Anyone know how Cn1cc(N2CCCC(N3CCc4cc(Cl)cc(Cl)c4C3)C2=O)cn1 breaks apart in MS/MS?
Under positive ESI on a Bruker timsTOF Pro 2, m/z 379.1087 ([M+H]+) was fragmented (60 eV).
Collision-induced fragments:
108.0565; 34,
110.0721; 10,
148.0876; 12,
150.1034; 100,
172.9921; 24,
200.0034; 18,
238.0194; 32,
254.0505; 40
CCS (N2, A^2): 191.8
